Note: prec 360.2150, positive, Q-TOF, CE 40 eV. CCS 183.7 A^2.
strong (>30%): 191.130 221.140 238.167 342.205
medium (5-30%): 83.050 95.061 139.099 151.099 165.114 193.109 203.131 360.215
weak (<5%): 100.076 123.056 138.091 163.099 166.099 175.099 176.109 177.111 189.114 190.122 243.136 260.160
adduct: [M+H]+
formula: C17H25N7O2
fragments: 342.205 C17H24N7O+, 238.167 C11H20N5O+, 221.140 C11H17N4O+, 191.130 C10H15N4+, 139.099 C6H11N4+
groups: amide, pyrazole, pyrimidine
smiles: CN(C)c1cc(NC2COCCC2NC(=O)Cc2cnn(C)c2)ncn1
